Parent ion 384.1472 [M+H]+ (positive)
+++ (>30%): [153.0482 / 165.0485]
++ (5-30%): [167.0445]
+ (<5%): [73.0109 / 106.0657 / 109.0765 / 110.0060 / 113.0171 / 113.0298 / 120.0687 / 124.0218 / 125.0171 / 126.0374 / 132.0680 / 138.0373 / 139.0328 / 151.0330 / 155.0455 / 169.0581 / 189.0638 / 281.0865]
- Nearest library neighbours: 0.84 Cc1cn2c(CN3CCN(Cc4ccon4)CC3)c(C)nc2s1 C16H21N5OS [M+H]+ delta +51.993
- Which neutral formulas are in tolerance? C16H27F2NO3S2 (-0.3 ppm), C15H27Cl2F4NO (-1.7 ppm), C17H20F3N5S (+2.0 ppm), C13H20F3N5O5 (-4.5 ppm); 100 CHNOPSFCl formulas within 10 ppm
- Molecular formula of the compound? C17H20F3N5S
- Fragmentation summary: 165.0485 C8H9N2S+, 153.0482 C7H9N2S+, 139.0328 C6H7N2S+, 109.0765 C6H9N2+
- Connectivity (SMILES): s1c(C)cn2c(CNCC3CCc4nc(C(F)(F)F)cn4C3)c(C)nc12
- Instrument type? Bruker timsTOF Pro 2
- Collision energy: 60 eV
- Collision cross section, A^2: 174.0
